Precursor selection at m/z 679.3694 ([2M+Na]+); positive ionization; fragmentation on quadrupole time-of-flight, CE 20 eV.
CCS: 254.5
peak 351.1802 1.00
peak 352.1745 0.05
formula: C18H24N4O2
fragments: 351.1802 C18H24N4NaO2+
